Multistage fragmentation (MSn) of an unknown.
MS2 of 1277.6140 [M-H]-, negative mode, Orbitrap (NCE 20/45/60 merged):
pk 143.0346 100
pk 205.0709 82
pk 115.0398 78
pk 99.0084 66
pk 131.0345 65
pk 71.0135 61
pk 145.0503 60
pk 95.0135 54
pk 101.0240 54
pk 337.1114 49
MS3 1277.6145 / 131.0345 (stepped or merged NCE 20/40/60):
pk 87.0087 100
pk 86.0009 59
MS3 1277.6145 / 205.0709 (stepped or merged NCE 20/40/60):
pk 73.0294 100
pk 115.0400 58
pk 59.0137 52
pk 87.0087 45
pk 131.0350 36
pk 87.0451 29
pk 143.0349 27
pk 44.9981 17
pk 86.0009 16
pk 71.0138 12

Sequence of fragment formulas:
C61H97O28-, minus C56H90O24 gives C5H7O4-
C61H97O28-, minus C53H84O22 gives C8H13O6-
Neutral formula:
C61H98O28
So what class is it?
Terpene glycosides
Which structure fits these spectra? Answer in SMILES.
CC(=O)OC1CC2(C)C3(C)CCC4C(C)(C)C(OC5OC(C(=O)O)C(O)C(OC6OC(CO)C(O)C(O)C6OC6OC(C)C(O)C(O)C6OC6OCC(O)(CO)C6O)C5OC5OC(CO)C(O)C(O)C5O)CCC4(C)C3CCC23OCC12CCC(C)(C)CC23
